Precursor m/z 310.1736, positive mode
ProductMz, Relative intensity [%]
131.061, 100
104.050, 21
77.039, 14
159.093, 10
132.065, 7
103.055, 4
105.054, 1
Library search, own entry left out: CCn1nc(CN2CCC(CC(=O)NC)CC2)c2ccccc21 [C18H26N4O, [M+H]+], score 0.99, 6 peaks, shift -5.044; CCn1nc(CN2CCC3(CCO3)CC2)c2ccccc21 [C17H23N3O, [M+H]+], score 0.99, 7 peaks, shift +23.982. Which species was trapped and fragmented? [M+H]+. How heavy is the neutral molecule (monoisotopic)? 309.1653. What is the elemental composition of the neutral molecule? C16H21F2N3O. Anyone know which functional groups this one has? alcohol, tertiary amine, benzene ring, piperidine, pyrazole. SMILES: CCn1nc(CN2CCC(O)(C(F)F)CC2)c2ccccc21. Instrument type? Bruker timsTOF Pro 2. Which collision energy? 60 eV.
